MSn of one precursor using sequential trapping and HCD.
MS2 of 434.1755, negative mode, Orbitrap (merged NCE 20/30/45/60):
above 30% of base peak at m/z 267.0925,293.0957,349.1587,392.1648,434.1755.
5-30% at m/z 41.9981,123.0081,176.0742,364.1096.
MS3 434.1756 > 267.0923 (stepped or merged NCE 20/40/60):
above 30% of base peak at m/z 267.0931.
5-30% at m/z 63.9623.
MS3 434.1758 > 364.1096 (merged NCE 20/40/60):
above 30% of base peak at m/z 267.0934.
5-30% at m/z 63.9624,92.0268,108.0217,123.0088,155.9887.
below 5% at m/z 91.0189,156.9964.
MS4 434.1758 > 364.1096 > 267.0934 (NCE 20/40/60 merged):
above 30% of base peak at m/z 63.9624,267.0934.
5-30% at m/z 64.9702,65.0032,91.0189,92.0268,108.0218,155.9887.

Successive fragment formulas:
C21H28N3O5S- -(C4H8N)-> C17H20N2O5S- -(C4H3NO2)-> C13H17NO3S-
What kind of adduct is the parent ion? [M-H]-. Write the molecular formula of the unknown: C21H29N3O5S. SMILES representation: CCc1noc(NC(C)=O)c1-c1ccc(OC)c(S(=O)(=O)NC2CCCCCC2)c1. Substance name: N-{4-[3-(CYCLOHEPTYLSULFAMOYL)-4-METHOXYPHENYL]-3-ETHYL-1,2-OXAZOL-5-YL}ACETAMIDE.
